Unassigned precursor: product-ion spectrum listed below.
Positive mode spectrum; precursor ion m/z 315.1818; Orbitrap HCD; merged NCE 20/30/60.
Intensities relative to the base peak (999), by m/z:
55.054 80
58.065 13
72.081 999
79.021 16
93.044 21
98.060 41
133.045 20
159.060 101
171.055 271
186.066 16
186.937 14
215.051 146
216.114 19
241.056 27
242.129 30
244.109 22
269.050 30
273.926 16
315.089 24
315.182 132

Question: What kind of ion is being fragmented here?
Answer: [M+H]+
Question: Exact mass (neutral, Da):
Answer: 314.1743
Question: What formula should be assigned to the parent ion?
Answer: C17H23N4O2+
Question: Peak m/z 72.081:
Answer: C4H10N+
Question: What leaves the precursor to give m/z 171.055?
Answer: C7H16N2O
Question: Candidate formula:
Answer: C17H22N4O2
Question: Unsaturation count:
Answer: 9
Question: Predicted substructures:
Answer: amide, urea, benzene ring, indole, pyrrolidine
Question: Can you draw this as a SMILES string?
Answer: CN(C)C(=O)Cn1ccc2cc(NC(=O)N3CCCC3)ccc21
